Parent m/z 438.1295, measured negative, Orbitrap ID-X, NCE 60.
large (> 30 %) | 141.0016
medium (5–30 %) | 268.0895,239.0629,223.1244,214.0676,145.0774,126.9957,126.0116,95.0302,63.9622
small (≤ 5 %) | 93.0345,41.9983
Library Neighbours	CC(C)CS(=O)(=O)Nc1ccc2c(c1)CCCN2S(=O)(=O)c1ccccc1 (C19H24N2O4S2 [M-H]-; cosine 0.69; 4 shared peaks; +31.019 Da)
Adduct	[M-H]-
Candidate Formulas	C23H22FN3O3S (+0.4 ppm), C23H20ClF2N5 (-1.7 ppm), C18H22F5N3O2S (+3.4 ppm); 119 CHNOPSFCl formulas within 5 ppm
Formula	C23H22FN3O3S
Fragments	268.0895 C15H11FN3O-; 239.0629 C14H8FN2O-; 223.1244 C15H15N2-; 141.0016 C6H5O2S-; 95.0302 C6H4F-
